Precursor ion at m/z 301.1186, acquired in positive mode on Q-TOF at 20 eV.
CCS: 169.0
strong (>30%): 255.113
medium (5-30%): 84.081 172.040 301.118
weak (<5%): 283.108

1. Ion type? [M+H]+
2. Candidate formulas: C16H16N2O4 (+1.1 ppm), C9H21N2O7P (+8.9 ppm), C16H17ClN4 (-9.5 ppm); 42 CHNOPSFCl formulas within 10 ppm
3. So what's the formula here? C16H16N2O4
4. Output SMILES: O=C(O)C1CCCCN1C(=O)c1coc(-c2ccccc2)n1
